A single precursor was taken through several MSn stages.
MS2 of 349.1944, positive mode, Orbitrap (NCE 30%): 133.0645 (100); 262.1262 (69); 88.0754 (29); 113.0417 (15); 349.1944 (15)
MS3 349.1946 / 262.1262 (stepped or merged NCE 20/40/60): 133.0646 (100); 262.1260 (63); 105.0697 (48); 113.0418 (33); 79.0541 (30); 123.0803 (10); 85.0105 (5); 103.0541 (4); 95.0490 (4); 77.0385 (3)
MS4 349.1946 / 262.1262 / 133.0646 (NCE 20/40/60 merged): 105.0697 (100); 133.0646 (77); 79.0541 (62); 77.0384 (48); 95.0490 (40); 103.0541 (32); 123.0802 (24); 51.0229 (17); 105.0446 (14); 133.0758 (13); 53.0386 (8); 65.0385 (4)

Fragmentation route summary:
C19H29N2O2S+, minus C4H9NO gives C15H20NOS+, minus C6H11NS gives C9H9O+
{"adduct": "[M+H]+", "formula": "C19H28N2O2S", "smiles": "Cc1ccc(C)c(C(=O)NCC2(N3CCOCC3)CCSCC2)c1"}
